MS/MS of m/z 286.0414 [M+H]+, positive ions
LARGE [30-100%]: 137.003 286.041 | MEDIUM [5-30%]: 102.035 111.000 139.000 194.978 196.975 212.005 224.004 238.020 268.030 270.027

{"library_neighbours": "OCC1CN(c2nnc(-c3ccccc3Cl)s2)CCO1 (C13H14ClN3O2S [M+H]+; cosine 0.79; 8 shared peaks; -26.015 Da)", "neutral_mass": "285.0339", "formula": "C11H12ClN3O2S", "precursor_ion": "C11H13ClN3O2S+", "fragments": "268.030 C11H11ClN3OS+, 238.020 C10H9ClN3S+, 224.004 C9H7ClN3S+, 212.005 C8H7ClN3S+, 194.978 C8H4ClN2S+, 111.000 C6H4Cl+", "rdbe": "7", "smiles": "OCC(O)CNc1nnc(-c2ccccc2Cl)s1", "instrument": "Bruker timsTOF Pro 2", "collision_energy": "stepped 20/40/60 eV", "ccs": "161.1"}
